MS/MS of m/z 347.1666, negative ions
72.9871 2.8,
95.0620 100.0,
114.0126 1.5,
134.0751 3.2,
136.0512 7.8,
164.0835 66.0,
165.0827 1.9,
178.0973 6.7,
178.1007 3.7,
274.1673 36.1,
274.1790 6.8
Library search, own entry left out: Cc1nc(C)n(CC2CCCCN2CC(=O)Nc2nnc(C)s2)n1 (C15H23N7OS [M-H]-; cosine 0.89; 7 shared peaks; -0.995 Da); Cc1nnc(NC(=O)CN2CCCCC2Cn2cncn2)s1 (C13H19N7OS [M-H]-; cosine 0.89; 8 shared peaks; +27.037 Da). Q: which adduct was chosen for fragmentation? [M-H]-. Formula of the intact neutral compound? C16H24N6OS. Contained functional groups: amide, tertiary amine, piperidine, pyrazole. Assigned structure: Cc1cc(C)n(CC2CCCCN2CC(=O)Nc2nnc(C)s2)n1. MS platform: Bruker timsTOF Pro 2. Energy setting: 60 eV. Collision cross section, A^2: 186.4.
